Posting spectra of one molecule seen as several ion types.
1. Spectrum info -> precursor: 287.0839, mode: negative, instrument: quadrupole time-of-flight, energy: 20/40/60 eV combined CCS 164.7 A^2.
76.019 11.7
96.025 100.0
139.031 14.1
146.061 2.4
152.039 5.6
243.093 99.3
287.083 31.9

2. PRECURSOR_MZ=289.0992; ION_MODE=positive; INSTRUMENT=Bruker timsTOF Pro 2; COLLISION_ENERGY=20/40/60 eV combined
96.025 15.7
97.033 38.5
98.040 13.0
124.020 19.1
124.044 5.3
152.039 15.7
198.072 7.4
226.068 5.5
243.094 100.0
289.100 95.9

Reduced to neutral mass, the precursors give 288.0912 from 287.0839 as [M-H]-; 288.0919 from 289.0992 as [M+H]+.
{"formula": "C15H13FN2O3", "fragments": "from the [M+H]+ precursor, 243.094 C14H12FN2O+, 152.039 C7H5FN2O+, 124.020 C6H3FNO+, 97.033 C5H4FN+, 96.025 C5H3FN+", "smiles": "c1ccccc1CC(NC(=O)c1cncc(F)c1)C(=O)O"}
